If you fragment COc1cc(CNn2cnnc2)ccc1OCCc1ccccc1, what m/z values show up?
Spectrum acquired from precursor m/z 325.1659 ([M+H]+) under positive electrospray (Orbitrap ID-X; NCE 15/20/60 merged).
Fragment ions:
79.054 (56), 81.057 (40), 95.049 (29), 103.054 (34), 105.070 (380), 109.052 (41), 120.044 (40), 124.052 (26), 137.047 (398), 152.071 (161), 256.133 (999), 325.166 (41)
